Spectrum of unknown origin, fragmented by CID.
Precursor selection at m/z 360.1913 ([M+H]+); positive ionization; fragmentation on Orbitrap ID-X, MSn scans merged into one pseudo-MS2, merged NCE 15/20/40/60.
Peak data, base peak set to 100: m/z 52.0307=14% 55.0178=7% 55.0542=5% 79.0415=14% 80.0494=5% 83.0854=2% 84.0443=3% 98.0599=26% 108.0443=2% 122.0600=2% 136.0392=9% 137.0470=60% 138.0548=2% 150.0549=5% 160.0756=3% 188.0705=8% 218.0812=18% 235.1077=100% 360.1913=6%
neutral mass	359.1845
precursor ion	C19H26N3O4+
fragments	235.1077 C12H15N2O3+, 218.0812 C12H12NO3+, 188.0705 C11H10NO2+, 137.0470 C7H7NO2+, 136.0392 C7H6NO2+, 98.0599 C5H8NO+, 79.0415 C5H5N+, 52.0307 C4H4+
formula	C19H25N3O4
rdbe	9
groups	lactam; urea; benzene ring
smiles	O=C(NCC1CC(=O)N(c2ccc3c(c2)OCO3)C1)NC1CCCCC1
